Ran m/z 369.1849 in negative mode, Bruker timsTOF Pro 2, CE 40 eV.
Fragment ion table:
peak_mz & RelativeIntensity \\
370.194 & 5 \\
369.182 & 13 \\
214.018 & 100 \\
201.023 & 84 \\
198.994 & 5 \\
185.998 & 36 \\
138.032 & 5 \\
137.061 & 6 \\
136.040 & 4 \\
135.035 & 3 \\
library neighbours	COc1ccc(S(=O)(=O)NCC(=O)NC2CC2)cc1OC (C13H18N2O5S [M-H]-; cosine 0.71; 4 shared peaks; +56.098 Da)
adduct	[M-H]-
candidate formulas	C18H30N2O4S (-1.2 ppm), C15H32Cl2N4O2 (+5.3 ppm), C14H30N2O9 (-8.0 ppm), C18H30ClF3O2 (+9.5 ppm), C13H30N4O6S (+9.6 ppm); 59 CHNOPSFCl formulas within 10 ppm
formula	C18H30N2O4S
precursor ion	C18H29N2O4S-
fragments	214.018 C8H8NO4S-; 201.023 C8H9O4S-; 185.998 C7H6O4S-
smiles	COc1ccc(S(=O)(=O)NCC2(N(C)C)CCCC(C)C2)cc1OC
name	N-{[1-(dimethylamino)-3-methylcyclohexyl]methyl}-3,4-dimethoxybenzene-1-sulfonamide
